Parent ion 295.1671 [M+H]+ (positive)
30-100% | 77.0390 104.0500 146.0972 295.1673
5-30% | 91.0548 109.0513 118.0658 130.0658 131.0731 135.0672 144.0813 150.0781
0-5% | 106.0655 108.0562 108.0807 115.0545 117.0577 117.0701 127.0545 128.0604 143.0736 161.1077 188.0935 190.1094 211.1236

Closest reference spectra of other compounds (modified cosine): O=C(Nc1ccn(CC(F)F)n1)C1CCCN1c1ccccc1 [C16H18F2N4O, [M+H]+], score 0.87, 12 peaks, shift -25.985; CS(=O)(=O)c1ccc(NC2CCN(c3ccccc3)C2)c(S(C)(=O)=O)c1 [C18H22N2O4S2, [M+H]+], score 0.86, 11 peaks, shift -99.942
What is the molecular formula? C16H18N6
Key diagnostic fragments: 77.0390 = phenyl
Assigned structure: Cc1cc(NC2CCN(c3ccccc3)C2)n2ncnc2n1
Q: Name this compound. N-{5-methyl-[1,2,4]triazolo[1,5-a]pyrimidin-7-yl}-1-phenylpyrrolidin-3-amine
Instrument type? Bruker timsTOF Pro 2
Which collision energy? 20/40/60 eV combined
Collision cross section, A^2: 175.4
